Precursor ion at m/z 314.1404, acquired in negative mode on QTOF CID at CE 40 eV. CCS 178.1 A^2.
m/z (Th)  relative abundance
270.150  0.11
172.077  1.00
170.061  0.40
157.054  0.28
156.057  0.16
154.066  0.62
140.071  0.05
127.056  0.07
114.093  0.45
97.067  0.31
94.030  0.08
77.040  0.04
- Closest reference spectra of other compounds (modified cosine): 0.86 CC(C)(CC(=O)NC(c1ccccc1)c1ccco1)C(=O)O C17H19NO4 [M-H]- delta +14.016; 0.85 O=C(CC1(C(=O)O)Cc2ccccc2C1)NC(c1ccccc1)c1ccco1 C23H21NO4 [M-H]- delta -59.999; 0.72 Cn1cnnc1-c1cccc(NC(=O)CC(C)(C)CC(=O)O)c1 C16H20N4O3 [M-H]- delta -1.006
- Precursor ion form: [M-H]-
- Formula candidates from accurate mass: C15H22FNO5 (-1.7 ppm), C18H21NO4 (+2.0 ppm), C13H22ClN5O2 (+4.7 ppm), C10H26ClN5O2S (-6.0 ppm), C8H20ClF2N9 (-6.8 ppm); 35 CHNOPSFCl formulas within 10 ppm
- What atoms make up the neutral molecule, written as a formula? C18H21NO4
- Label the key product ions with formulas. 270.150 C17H20NO2-; 172.077 C11H10NO-; 170.061 C11H8NO-; 156.057 C11H8O-; 154.066 C11H8N-; 114.093 C6H12NO-; 97.067 C6H9O-; 94.030 C5H4NO-
- Neutral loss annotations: CO2 (carbon dioxide) to 270.150
- Molecular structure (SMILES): c1ccc(C(NC(=O)CC(C)(C)CC(=O)O)c2ccco2)cc1
